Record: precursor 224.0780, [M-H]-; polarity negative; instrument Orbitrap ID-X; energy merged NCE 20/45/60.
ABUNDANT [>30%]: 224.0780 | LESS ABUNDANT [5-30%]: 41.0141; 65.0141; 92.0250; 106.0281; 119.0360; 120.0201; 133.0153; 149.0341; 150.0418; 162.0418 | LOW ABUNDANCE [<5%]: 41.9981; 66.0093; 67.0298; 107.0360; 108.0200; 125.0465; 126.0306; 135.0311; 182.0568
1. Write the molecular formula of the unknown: C8H11N5O3
2. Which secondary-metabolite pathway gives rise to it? Alkaloids; Pseudoalkaloids; pteridine alkaloids
3. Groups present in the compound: alcohol, imidazole, pyrimidine
4. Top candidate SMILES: Nc1nc(=O)c2ncn(COCCO)c2[nH]1
5. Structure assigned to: acyclovir
